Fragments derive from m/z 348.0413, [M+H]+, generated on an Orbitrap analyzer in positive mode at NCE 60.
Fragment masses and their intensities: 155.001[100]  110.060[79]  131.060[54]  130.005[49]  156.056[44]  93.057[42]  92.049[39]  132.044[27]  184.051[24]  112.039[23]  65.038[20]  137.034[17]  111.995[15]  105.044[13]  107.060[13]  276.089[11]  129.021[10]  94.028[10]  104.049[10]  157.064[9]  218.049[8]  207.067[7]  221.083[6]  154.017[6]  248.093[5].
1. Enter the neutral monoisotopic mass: 347.0341
2. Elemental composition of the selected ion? C15H12Cl2N5O+
3. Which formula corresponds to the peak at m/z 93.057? C6H7N+
4. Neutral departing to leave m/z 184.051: C5H6Cl2N2
5. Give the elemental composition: C15H11Cl2N5O
6. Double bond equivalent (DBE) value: 12
7. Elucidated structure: c1cccc(CNc2cnn(-c3cccc(Cl)n3)c(=O)c2Cl)n1
